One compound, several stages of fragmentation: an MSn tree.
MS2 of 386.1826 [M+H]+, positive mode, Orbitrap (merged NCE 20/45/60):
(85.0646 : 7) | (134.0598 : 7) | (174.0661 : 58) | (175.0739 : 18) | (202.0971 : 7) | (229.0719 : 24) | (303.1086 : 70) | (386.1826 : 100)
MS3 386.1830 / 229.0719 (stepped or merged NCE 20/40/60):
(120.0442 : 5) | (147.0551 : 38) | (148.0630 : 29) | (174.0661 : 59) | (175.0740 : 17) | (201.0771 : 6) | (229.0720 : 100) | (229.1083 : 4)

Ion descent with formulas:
C19H24N5O4+, minus C8H15NO2 gives C11H9N4O2+
{"formula": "C19H23N5O4", "smiles": "CCOc1ccc(N2CCn3c2nnc(C(=O)NCC2CCCO2)c3=O)cc1"}
